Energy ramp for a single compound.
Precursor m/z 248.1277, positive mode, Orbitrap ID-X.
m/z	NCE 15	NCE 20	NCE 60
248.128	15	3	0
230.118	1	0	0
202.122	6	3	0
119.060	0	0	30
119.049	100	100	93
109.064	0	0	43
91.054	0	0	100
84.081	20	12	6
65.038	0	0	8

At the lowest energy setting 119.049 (C8H7O+) is the base peak; at the highest, 91.054 (C7H7+) is.
{"adduct": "[M+H]+", "fragments": "119.049 C8H7O+; 91.054 C7H7+; 84.081 C5H10N+", "formula": "C14H17NO3", "smiles": "Cc1ccc(C(=O)N2CCCCC2C(=O)O)cc1", "name": "1-(4-METHYLBENZOYL)PIPERIDINE-2-CARBOXYLIC ACID"}
